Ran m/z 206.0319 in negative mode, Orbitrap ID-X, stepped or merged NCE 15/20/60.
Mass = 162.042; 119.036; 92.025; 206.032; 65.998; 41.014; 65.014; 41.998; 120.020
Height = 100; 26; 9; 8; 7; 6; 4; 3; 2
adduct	[M-H]-
candidate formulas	C7H5N5O3 (-0.3 ppm), C5H7F2N5S (+0.7 ppm), C7H13NO2S2 (+2.0 ppm)
formula	C7H5N5O3
fragments	162.042 C6H4N5O-, 119.036 C5H3N4-, 41.998 CNO-
class	Organoheterocyclic compounds / Pteridines and derivatives
smiles	Nc1nc(=O)c2nc(C(=O)O)cnc2[nH]1
name	pterin-6-carboxylic acid
reported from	Capsicum annuum
